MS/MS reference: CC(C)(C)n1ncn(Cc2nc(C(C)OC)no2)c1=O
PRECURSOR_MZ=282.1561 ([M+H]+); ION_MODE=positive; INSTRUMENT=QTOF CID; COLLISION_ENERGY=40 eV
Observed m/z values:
70.0403: 11,
84.0443: 5,
86.0349: 3,
98.0357: 100,
101.0724: 6,
126.0303: 28
